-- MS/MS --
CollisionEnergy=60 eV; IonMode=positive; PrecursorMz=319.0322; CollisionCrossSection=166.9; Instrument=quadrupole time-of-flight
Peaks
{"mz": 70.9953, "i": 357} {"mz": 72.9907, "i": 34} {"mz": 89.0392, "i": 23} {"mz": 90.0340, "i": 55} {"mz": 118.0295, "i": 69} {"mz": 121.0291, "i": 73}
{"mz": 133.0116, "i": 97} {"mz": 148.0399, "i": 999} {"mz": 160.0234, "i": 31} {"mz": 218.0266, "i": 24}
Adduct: [M+H]+
Neutral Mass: 318.0245
Precursor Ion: C13H11N4O2S2+
Fragments: 121.0291 C7H5O2+
Formula: C13H10N4O2S2
Rdbe: 11
Groups: thioether; benzene ring; thiazole
Smiles: c1nnc(SCc2csc(-c3ccc4c(c3)OCO4)n2)[nH]1
Name: 3-({[2-(1,3-dioxaindan-5-yl)-1,3-thiazol-4-yl]methyl}sulfanyl)-4H-1,2,4-triazole
